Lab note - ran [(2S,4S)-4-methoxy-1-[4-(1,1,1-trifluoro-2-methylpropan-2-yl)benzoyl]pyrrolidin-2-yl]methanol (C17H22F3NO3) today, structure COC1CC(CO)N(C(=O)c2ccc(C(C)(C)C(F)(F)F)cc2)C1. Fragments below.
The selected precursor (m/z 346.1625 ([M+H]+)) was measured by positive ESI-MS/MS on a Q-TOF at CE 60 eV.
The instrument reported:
abundant (above 30% of base peak): 91.0552 / 109.0459 / 127.0407 / 145.0268 / 147.0611 / 187.0739 / 215.0692. less abundant (5-30%): 103.0554 / 117.0705 / 118.0786 / 123.0611 / 141.0518 / 146.0531 / 146.0735 / 159.0425 / 167.0675.
Collision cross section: 181.5
